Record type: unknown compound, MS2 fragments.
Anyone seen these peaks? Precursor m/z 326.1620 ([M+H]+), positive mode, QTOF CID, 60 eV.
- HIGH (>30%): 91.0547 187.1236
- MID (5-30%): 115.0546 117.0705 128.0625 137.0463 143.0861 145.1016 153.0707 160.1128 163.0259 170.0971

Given [M+H]+, one obtains M = 326.1620 - 1.0073 = 325.1547 Da.
My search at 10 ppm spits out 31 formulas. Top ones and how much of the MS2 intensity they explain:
C14H20FN5O3 -0.9 ppm, 98%
C17H19N5O2 +2.6 ppm, 100%
C12H20ClN9 +5.2 ppm, 95%
C14H23N5O2S -7.8 ppm, 98%
Top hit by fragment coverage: C17H19N5O2 [+2.6 ppm, RDBE 11]
Product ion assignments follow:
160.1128 C11H14N+, loss of C6H6N4O2
143.0861 C11H11+, loss of C6H9N5O2
137.0463 C5H5N4O+, loss of C12H15NO
128.0625 C10H8+, loss of C7H12N5O2
117.0705 C9H9+, loss of C8H11N5O2
115.0546 C9H7+, loss of C8H13N5O2
91.0547 C7H7+, loss of C10H13N5O2; benzyl/tropylium
Pretty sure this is c1ccc(C2CCCN(c3nc4[nH]c(=O)n(C)c(=O)c4[nH]3)C2)cc1 - formula checks out as C17H19N5O2.
